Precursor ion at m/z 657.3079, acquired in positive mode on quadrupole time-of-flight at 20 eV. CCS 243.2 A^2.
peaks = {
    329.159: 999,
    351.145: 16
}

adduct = [2M+H]+
formula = C15H19F3N4O
fragments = 329.159 C15H20F3N4O+
